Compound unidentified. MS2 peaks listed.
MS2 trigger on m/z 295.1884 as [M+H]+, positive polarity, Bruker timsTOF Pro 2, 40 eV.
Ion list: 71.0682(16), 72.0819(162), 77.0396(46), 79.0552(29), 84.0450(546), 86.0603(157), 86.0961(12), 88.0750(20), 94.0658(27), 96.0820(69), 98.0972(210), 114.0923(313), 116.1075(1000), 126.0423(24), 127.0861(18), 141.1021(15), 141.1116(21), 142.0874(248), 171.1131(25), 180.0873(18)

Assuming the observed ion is [M+H]+, M is 295.1884 - 1.0073 = 294.1811 Da.
Of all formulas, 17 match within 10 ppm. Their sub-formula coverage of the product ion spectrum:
C10H23FN6O3 -1.5 ppm, 99%
C13H22N6O2 +2.4 ppm, 99%
C11H27N4O3P -3.2 ppm, 95%
C10H26N6O2S -9.1 ppm, 95%
Rather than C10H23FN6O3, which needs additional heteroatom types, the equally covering C13H22N6O2 is selected (+2.4 ppm, RDBE 6).
Major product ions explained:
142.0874 C7H12NO2+, loss of C6H11N5
116.1075 C6H14NO+, loss of C7H9N5O
114.0923 C6H12NO+, loss of C7H11N5O
98.0972 C6H12N+, loss of C7H11N5O2
86.0603 C4H8NO+, loss of C9H15N5O
84.0450 C4H6NO+, loss of C9H17N5O
72.0819 C4H10N+, loss of C9H13N5O2
Cleavage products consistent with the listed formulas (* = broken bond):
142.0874 *C(=O)N1CCCOC(C)C1
116.1075 *N1CCCOC(C)C1
114.0923 *N1CCCOC(C)C1
In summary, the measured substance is CC1CN(C(=O)NCc2nnnn2CC2CC2)CCCO1, of composition C13H22N6O2.
